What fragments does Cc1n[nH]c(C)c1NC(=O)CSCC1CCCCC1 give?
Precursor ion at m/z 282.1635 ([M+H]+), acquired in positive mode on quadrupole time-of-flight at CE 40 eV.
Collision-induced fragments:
70.0525:2 80.0498:2 93.0697:3 95.0607:92 95.0858:30 97.0763:4 107.0606:11 109.0763:5 110.0718:7 111.0560:3 111.0795:14 112.0872:100 122.0718:4 124.0876:61 134.0720:4 138.0667:73 152.0827:4 153.0899:13 186.0702:48 282.1644:6
